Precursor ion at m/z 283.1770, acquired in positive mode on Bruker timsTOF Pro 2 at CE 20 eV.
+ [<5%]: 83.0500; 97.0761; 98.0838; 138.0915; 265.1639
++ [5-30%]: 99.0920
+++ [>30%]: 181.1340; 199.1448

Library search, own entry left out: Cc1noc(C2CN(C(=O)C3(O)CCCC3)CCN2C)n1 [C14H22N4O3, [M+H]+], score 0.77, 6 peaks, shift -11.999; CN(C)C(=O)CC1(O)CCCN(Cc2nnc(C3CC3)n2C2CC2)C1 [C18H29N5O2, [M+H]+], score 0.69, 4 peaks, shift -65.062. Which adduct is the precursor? [M+H]+. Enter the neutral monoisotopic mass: 282.1692. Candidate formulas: C13H22N4O3 (+1.9 ppm), C12H27ClN2O3 (-4.6 ppm), C8H23ClN8O (+4.9 ppm), C13H22F4N2 (-7.8 ppm); 10 CHNOPSFCl formulas within 10 ppm. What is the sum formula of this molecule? C13H22N4O3. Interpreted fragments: 199.1448 C10H19N2O2+; 181.1340 C10H17N2O+; 99.0920 C5H11N2+. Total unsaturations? 5. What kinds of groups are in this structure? amide, alcohol, tertiary amine, piperazine. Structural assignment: Cc1noc(C2CN(C(=O)CC(C)(C)O)CCN2C)n1.
